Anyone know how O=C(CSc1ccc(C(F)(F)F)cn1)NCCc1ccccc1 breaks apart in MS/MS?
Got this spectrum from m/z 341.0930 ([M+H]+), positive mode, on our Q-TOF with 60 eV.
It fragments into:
strong (>30%): 146.022 [C6H3F3N+] 192.009 [C7H5F3NS+]
medium (5-30%): 105.070 [C8H9+] 126.015 [C6H2F2N+] 148.037 [C6H5F3N+] 194.006
weak (<5%): 77.039 [C6H5+] 79.054 [C6H7+] 164.998 172.003 [C7H4F2NS+]
